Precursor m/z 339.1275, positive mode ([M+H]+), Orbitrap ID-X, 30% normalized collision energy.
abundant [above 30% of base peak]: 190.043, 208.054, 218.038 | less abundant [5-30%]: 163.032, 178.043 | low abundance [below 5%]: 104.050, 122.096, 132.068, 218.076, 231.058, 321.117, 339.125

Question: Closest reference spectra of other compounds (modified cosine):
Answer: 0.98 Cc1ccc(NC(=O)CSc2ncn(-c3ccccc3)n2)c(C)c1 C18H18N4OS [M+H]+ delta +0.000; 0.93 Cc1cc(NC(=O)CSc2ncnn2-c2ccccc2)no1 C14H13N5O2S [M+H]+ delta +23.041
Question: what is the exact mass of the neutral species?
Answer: 338.1201
Question: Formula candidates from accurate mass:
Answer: C18H18N4OS (+0.3 ppm), C8H22ClF2N6O2P (+1.1 ppm), C14H24Cl2F4 (+3.3 ppm), C11H21F3O8 (+4.1 ppm), C17H22O5S (+4.2 ppm); 37 CHNOPSFCl formulas within 5 ppm
Question: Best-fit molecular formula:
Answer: C18H18N4OS
Question: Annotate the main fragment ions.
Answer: 218.038 C10H8N3OS+; 190.043 C9H8N3S+; 178.043 C8H8N3S+
Question: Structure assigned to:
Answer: N-(3-ethylphenyl)-2-[(1-phenyl-1H-1,2,4-triazol-5-yl)sulfanyl]acetamide
Question: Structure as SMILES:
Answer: CCc1cccc(NC(=O)CSc2ncnn2-c2ccccc2)c1
